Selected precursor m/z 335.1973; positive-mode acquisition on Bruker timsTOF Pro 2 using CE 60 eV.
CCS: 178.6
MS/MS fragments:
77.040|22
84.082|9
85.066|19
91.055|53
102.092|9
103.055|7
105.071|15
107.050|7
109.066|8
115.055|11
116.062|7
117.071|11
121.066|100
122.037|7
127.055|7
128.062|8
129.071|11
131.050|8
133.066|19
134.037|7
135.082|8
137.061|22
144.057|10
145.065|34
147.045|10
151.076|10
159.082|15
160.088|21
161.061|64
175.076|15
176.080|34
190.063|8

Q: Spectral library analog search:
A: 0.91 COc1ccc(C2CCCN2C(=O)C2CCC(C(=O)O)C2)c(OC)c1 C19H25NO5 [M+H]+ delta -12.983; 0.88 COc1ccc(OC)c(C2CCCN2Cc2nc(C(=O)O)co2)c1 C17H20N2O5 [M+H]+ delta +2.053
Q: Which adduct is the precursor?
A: [M+H]+
Q: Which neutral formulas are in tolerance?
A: C15H27FN2O5 (-1.1 ppm), C18H26N2O4 (+2.3 ppm), C19H27FN2S (+6.4 ppm), C18H27ClN4 (-7.2 ppm), C17H29F2O2P (+8.1 ppm); 28 CHNOPSFCl formulas within 10 ppm
Q: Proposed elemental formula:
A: C18H26N2O4
Q: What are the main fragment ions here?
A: 161.061 C10H9O2+, 160.088 C11H12O+, 145.065 C10H9O+, 137.061 C8H9O2+, 133.066 C9H9O+, 121.066 C8H9O+, 91.055 C7H7+, 77.040 C6H5+
Q: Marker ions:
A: 91.055 = benzyl/tropylium; 77.040 = phenyl
Q: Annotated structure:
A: COc1ccc(OC)c(C2CCCN2C(=O)NCC2CCCO2)c1
Q: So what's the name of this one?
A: 2-(2,5-dimethoxyphenyl)-N-[(oxolan-2-yl)methyl]pyrrolidine-1-carboxamide
